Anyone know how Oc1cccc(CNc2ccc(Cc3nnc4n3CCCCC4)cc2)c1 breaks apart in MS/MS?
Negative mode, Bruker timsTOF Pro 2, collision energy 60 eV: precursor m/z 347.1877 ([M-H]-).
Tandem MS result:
- intense, >30%: 106.043	130.053	239.129
- moderate, 5-30%: 116.051	197.085
- faint, <5%: 131.061	240.138	186.091	92.049
CCS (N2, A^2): 182.6
